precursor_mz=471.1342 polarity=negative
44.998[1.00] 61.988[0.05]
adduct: [M+HCOO]-
neutral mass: 426.1362
formula: C21H22N4O4S
smiles: CC(C)c1nc2ccccc2n1C1CN(S(=O)(=O)c2ccc3oc(=O)n(C)c3c2)C1
instrument: Orbitrap ID-X
collision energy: NCE 15
